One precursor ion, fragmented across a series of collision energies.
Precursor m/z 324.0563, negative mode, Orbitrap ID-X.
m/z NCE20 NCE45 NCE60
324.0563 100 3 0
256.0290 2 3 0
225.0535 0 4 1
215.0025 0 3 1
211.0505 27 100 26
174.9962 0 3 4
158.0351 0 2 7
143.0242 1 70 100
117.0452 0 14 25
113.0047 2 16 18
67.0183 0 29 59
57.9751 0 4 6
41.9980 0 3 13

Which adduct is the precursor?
[M-H]-
Identify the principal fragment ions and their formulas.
67.0183 C4H3O-; 41.9980 CNO-
Which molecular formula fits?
C15H11N5O2S
Structure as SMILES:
c1cc(-c2nn3c(C)nnc3s2)ccc1NC(=O)c1ccco1
